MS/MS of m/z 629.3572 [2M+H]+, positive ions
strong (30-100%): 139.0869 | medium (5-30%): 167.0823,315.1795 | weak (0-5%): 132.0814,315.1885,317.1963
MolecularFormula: C17H22N4O2. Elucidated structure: O=C1N(CC(=O)N2CCCC2c2cccnc2)CCN1C1CC1. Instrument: Bruker timsTOF Pro 2. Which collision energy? 60 eV. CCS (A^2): 236.5.
